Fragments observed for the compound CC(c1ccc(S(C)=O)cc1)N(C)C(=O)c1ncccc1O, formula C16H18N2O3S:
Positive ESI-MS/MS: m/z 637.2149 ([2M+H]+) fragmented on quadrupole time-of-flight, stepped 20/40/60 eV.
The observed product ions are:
121.065 16%; 153.066 24% [C7H9N2O2+]; 167.053 100% [C9H11OS+]
